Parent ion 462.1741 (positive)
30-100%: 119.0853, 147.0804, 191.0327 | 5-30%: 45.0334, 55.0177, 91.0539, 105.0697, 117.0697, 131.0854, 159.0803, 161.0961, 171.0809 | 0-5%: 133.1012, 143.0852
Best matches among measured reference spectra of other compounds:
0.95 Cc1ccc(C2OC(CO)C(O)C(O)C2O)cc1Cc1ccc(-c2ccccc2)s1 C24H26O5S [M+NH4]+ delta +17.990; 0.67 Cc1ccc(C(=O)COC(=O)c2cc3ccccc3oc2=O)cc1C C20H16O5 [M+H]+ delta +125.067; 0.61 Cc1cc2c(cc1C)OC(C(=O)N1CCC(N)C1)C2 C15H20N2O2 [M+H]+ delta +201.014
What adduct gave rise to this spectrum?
[M+NH4]+
Candidate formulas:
C18H23F6N2O2P (+0.3 ppm), C16H21FN6O8 (-0.5 ppm), C12H26ClFN10OS2 (-0.5 ppm), C24H25FO5S (-0.9 ppm), C24H23ClF2N2O2 (-3.0 ppm); 135 CHNOPSFCl formulas within 5 ppm
Predicted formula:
C24H25FO5S
Which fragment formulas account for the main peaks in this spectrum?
191.0327 C11H8FS+; 147.0804 C10H11O+; 119.0853 C9H11+
Ontology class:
Carbohydrates and carbohydrate conjugates
Any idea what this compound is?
Canagliflozin
Can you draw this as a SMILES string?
Cc1ccc(C2OC(CO)C(O)C(O)C2O)cc1Cc1ccc(-c2ccc(F)cc2)s1
Instrument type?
Orbitrap ID-X
CE:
NCE 60
